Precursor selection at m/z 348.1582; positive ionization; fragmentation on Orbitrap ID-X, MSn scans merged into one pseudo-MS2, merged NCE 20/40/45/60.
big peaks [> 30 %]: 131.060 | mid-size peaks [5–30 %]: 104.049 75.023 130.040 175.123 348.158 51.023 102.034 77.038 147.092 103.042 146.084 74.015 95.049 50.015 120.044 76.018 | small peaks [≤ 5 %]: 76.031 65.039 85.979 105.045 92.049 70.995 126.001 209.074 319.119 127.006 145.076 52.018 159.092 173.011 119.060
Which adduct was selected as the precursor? [M+H]+
Formulas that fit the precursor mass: C17H22ClN5O (-1.0 ppm), C10H21F4N7S (-1.7 ppm), C20H20F3NO (+3.5 ppm), C10H18F5N7O (+4.7 ppm), C11H26FN3O6S (-4.9 ppm); 30 CHNOPSFCl formulas within 5 ppm
Which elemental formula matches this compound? C17H22ClN5O
Major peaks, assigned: 131.060 C8H7N2+; 104.049 C7H6N+; 75.023 C6H3+
SMILES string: CCN(CC)c1ccc(C=NNC(=O)c2c(Cl)c(C)nn2C)cc1
